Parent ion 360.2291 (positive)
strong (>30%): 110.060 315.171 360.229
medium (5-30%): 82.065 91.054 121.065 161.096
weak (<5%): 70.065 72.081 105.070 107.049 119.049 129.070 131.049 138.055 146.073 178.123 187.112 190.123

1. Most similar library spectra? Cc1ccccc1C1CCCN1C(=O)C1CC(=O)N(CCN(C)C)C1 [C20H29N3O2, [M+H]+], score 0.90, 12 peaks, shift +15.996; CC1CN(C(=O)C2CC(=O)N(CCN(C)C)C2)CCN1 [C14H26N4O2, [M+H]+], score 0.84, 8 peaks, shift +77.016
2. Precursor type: [M+H]+
3. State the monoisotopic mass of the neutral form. 359.2209
4. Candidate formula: C20H29N3O3
5. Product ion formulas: 315.171 C18H23N2O3+, 161.096 C11H13O+, 121.065 C8H9O+, 110.060 C6H8NO+, 91.054 C7H7+, 82.065 C5H8N+
6. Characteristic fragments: 91.054 = benzyl/tropylium
7. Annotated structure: c1(OC)ccccc1C1CCCN1C(=O)C1CC(=O)N(CCN(C)C)C1
8. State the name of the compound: 1-[2-(dimethylamino)ethyl]-4-[2-(2-methoxyphenyl)pyrrolidine-1-carbonyl]pyrrolidin-2-one
9. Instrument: Bruker timsTOF Pro 2
10. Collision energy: 20/40/60 eV combined
11. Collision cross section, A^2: 187.6
